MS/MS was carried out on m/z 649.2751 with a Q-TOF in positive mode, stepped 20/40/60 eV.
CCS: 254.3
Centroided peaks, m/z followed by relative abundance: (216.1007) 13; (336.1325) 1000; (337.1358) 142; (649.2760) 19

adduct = [2M+Na]+
neutral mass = 313.1426
formula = C17H19N3O3
fragments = 336.1325 C17H19N3NaO3+
smiles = C12CCC(O1)C(C(=O)N1CCC(Oc3ccc(C#N)cn3)C1)C2
